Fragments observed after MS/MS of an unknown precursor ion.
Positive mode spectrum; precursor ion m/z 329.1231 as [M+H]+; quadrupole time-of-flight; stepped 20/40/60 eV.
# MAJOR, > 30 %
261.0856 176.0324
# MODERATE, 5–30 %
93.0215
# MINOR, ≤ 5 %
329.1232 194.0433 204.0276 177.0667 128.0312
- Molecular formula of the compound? C14H15F3N4O2
- Give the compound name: N-methyl-N-[2-(1H-pyrazol-1-yl)ethyl]-6-(2,2,2-trifluoroethoxy)pyridine-2-carboxamide
- SMILES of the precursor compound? CN(CCn1cccn1)C(=O)c1cccc(OCC(F)(F)F)n1
